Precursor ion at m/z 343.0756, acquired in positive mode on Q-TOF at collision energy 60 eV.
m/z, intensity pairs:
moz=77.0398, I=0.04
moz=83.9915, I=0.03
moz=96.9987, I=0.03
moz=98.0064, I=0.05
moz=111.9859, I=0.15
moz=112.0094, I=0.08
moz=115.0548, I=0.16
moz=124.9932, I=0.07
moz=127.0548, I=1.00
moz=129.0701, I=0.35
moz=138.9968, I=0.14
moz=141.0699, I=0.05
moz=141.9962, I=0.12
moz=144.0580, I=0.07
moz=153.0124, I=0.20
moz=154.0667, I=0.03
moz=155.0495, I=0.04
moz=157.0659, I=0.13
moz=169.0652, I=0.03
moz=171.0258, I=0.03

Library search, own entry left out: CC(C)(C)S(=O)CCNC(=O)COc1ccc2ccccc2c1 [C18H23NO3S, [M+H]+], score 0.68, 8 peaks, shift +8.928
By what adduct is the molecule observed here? [M+H]+
What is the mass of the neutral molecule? 342.0674
Formula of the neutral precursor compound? C17H14N2O4S
Substructures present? carboxylic acid, amide, benzene ring, thiazole
Proper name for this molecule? 2-{[2-(naphthalen-1-yloxy)acetamido]methyl}-1,3-thiazole-4-carboxylic acid
Predicted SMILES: O=C(COc1cccc2ccccc12)NCc1nc(C(=O)O)cs1
